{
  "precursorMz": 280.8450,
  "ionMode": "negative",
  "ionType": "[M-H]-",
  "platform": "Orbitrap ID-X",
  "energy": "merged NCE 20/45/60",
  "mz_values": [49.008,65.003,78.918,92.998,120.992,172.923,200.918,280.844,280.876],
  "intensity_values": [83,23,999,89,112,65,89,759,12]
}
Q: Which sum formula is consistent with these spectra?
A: C6H4Br2O3
Q: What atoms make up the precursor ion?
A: C6H3Br2O3-
Q: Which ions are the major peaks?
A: 200.918 C6H2BrO3-; 172.923 C5H2BrO2-; 120.992 C6HO3-; 92.998 C5HO2-; 78.918 Br-
Q: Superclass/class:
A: Benzenoids / Phenols
Q: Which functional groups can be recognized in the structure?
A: phenol, benzene ring, aryl bromide
Q: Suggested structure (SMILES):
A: Oc1cc(O)c(Br)c(O)c1Br
Q: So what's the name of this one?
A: 2,4-dibromobenzene-1,3,5-triol
